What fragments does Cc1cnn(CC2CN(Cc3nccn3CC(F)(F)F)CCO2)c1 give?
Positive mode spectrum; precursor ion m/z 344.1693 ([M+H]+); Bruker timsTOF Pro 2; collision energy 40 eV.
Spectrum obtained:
m/z 70.065 (8.3) (C4H8N+)
m/z 82.066 (2.5) (C5H8N+)
m/z 84.081 (4.7) (C5H10N+)
m/z 95.061 (3.6)
m/z 112.076 (94.7) (C6H10NO+)
m/z 121.077 (8.0)
m/z 123.092 (2.9) (C7H11N2+)
m/z 139.087 (14.0) (C7H11N2O+)
m/z 151.087 (6.6) (C8H11N2O+)
m/z 163.049 (19.4) (C6H6F3N2+)
m/z 194.129 (100.0) (C10H16N3O+)
CCS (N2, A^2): 171.7
